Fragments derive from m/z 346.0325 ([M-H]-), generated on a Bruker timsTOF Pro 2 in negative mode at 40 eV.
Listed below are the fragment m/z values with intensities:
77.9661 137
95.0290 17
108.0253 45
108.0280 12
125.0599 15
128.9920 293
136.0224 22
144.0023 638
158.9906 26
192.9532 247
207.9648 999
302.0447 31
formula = C14H15ClFNO4S
name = 6-(2-chloro-5-fluorobenzenesulfonyl)-6-azaspiro[2.5]octane-1-carboxylic acid
smiles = C1C(C(=O)O)C12CCN(S(=O)(=O)c1cc(F)ccc1Cl)CC2
